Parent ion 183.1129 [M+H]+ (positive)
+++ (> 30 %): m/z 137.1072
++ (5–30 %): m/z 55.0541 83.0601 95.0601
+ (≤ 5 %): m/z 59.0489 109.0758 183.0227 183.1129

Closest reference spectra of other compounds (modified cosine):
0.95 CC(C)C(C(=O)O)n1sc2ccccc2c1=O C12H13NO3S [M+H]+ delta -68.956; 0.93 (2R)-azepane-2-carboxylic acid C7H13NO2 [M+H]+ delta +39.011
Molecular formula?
C9H14N2O2
Determine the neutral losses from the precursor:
CH2O2 (formic acid (or H2O + CO)) to 137.1072
Elucidated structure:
Cc1cnn(C(C(=O)O)C(C)C)c1
MS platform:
Orbitrap ID-X
CE:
NCE 30
